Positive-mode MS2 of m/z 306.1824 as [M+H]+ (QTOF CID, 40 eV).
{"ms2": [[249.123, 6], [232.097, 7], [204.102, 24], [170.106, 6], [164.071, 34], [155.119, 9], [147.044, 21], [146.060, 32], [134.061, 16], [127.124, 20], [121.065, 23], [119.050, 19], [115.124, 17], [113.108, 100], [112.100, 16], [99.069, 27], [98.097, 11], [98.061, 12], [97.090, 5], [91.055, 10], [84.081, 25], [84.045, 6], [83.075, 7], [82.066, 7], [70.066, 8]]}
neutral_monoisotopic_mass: 305.1739. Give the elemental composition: C16H23N3O3. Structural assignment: CC1CN(C(=O)COc2ccc(CC(N)=O)cc2)CC(C)N1.
